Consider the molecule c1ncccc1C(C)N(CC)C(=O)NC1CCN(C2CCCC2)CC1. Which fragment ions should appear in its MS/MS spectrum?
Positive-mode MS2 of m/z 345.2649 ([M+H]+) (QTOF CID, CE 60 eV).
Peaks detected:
INTENSE	106.0659 [C7H8N+]
MODERATE	77.0394 [C6H5+] / 78.0350 [C5H4N+] / 84.0812 [C5H10N+]
FAINT	79.0546 [C6H7+] / 80.0507 [C5H6N+] / 82.0657 [C5H8N+] / 127.0875 [C6H11N2O+]
